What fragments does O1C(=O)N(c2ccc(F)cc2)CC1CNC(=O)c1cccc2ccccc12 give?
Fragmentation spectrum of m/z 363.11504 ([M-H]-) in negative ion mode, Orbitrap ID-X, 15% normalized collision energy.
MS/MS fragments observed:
[110.04060 65] C6H5FN-
[170.06049 8] C11H8NO-
[319.12515 100] C20H16FN2O-
